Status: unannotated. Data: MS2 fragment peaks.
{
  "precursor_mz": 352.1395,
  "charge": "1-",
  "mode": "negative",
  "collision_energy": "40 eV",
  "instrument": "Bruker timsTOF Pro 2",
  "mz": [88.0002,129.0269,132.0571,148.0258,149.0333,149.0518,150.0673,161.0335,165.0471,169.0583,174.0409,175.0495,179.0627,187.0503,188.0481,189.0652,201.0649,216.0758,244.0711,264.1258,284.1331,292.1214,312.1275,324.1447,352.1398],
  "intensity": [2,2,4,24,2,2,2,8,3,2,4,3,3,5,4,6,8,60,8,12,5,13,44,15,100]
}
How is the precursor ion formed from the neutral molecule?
[M-H]-
Predicted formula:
C16H18F3N5O
What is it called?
2,4-dimethyl-6-{3-[5-(trifluoromethyl)-1H-imidazol-2-yl]piperidine-1-carbonyl}pyrimidine
Structure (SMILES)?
Cc1cc(C(=O)N2CCCC(c3ncc(C(F)(F)F)[nH]3)C2)nc(C)n1
